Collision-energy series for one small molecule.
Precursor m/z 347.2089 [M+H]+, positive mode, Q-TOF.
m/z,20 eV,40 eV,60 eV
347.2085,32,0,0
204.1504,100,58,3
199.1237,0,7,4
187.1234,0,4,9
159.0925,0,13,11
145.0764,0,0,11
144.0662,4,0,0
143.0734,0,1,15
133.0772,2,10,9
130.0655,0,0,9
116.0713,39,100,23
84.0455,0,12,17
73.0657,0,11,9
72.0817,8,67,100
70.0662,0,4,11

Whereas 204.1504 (C12H18N3+) is the most intense fragment under gentle conditions, 72.0817 (C4H10N+) prevails under harsh ones.
1. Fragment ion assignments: 204.1504 C12H18N3+; 159.0925 C10H11N2+; 145.0764 C9H9N2+; 143.0734 C10H9N+; 116.0713 C5H10NO2+; 84.0455 C4H6NO+; 73.0657 C4H9O+; 72.0817 C4H10N+
2. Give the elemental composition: C18H26N4O3
3. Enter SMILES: COC(=O)NC(C)(C)C(=O)Nc1ccc2c(ccn2CCN(C)C)c1
